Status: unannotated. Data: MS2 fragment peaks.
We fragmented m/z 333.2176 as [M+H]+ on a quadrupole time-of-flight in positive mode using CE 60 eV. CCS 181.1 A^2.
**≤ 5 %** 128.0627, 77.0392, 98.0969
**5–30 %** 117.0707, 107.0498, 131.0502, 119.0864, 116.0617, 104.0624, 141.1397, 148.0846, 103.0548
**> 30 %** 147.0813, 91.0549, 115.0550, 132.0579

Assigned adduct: [M+H]+. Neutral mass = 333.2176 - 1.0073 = 332.2103 Da.
Got 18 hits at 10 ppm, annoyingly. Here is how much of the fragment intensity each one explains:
C19H28N2O3 +1.0 ppm, 95%
C17H25FN6 -6.5 ppm, 53%
C15H24N8O +9.1 ppm, 95%
Coverage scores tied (C19H28N2O3, C15H24N8O); formula set to C19H28N2O3 (+1.0 ppm, RDBE 7).
Main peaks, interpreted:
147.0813 C10H11O+, loss of C9H18N2O2
132.0579 C9H8O+, loss of C10H21N2O2
117.0707 C9H9+, loss of C10H20N2O3
115.0550 C9H7+, loss of C10H22N2O3
91.0549 C7H7+, loss of C12H22N2O3; benzyl/tropylium
Compound: COc1ccc2c(c1)C(C(=O)N1CCN(CC(C)(C)O)CC1)CC2; Formula: C19H28N2O3
